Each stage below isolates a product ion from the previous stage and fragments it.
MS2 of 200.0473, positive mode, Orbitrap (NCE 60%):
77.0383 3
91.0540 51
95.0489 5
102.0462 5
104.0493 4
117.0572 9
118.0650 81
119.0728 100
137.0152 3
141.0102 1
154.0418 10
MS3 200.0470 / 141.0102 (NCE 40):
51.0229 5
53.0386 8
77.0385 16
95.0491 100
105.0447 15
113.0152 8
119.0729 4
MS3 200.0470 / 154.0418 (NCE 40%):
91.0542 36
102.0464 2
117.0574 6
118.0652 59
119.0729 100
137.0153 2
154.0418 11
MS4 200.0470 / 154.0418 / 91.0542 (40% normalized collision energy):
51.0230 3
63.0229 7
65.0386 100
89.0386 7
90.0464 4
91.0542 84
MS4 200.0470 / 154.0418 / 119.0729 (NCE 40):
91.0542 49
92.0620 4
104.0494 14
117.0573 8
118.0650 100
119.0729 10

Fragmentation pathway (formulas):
C9H11ClNO2+, minus C2H5NO gives C7H6ClO+
C9H11ClNO2+, minus CH2O2 gives C8H9ClN+, minus CH2ClN gives C7H7+
C9H11ClNO2+, minus CH2O2 gives C8H9ClN+, minus Cl gives C8H9N+
{"adduct": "[M+H]+", "formula": "C9H10ClNO2", "smiles": "NC(Cc1ccccc1Cl)C(=O)O"}
